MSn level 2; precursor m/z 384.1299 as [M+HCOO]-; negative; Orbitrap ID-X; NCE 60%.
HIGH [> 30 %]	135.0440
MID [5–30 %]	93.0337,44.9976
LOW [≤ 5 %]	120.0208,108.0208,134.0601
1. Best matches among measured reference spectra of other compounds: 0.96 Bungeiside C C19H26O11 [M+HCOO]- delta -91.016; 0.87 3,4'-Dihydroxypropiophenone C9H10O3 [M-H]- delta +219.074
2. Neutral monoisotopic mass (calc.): 339.1318
3. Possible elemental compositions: C16H21NO7 (-0.3 ppm), C14H21ClF3N3O (-2.4 ppm), C17H17N5O3 (-4.3 ppm), C16H25Cl2F2N (-4.5 ppm); 24 CHNOPSFCl formulas within 5 ppm
4. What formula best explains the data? C16H21NO7
5. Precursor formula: C17H22NO9-
6. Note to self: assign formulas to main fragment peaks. 44.9976 CHO2-
7. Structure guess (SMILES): CC(=O)NC1C(Oc2ccc(C(C)=O)cc2)OC(CO)C(O)C1O
